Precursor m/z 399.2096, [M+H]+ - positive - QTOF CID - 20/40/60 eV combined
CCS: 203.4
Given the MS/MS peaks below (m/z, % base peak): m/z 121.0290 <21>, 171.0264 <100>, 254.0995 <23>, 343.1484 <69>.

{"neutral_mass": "398.2017", "formula": "C20H28F2N2O4", "rdbe": "7", "groups": "ester; amide; tertiary amine; benzene ring; piperidine", "smiles": "CN(CC(=O)OC(C)(C)C)C1CCN(C(=O)c2ccc(OC(F)F)cc2)CC1"}
